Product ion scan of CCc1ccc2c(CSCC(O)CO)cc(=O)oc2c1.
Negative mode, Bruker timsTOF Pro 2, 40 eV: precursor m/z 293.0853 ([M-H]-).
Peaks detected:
218.0411 100 C12H10O2S-
203.0176 9 C11H7O2S-
190.0459 17 C11H10OS-
189.0376 3 C11H9OS-
187.0766 40 C12H11O2-
185.0610 52 C12H9O2-
173.0969 3
159.0814 19 C11H11O-
157.0655 7 C11H9O-
145.0657 15 C10H9O-
131.0866 6 C10H11-
130.0421 3 C9H6O-
CCS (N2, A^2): 171.5
